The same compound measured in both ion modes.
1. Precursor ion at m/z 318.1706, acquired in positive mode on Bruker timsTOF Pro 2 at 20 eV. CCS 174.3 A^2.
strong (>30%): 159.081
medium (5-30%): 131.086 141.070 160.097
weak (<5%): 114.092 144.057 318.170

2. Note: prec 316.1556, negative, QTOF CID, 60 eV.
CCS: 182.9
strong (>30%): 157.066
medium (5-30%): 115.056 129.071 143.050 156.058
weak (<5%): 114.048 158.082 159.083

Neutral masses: 317.1633 from 318.1706 as [M+H]+; 317.1629 from 316.1556 as [M-H]-.
FORMULA: C18H23NO4
FRAGMENTS: from the [M-H]- precursor, 157.066 C11H9O-, 156.058 C11H8O-, 143.050 C10H7O-, 129.071 C10H9-, 115.056 C9H7-
SMILES: C1COCCC1N(CC(=O)O)C(=O)C1CC1c1ccccc1C
